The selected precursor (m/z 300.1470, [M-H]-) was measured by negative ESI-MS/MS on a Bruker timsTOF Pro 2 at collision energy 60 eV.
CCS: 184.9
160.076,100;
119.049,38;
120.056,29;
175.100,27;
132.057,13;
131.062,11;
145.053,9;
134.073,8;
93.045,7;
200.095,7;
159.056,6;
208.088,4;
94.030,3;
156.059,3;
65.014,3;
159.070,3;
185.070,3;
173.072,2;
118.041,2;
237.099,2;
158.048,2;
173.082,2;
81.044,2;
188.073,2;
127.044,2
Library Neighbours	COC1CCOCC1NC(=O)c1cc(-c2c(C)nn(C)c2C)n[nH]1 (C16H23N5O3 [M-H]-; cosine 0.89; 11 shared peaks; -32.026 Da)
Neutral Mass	301.1539
Candidate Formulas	C7H21ClFN9O (+0.4 ppm), C15H19N5O2 (+1.3 ppm), C12H23ClF3N3 (+3.4 ppm), C14H23NO6 (+5.8 ppm), C9H24ClN5O4 (+8.6 ppm); 23 CHNOPSFCl formulas within 10 ppm
Formula	C15H19N5O2
Smiles	Cc1nn(C)c(C)c1-c1cc(C(=O)NC2C3COCC32)[nH]n1
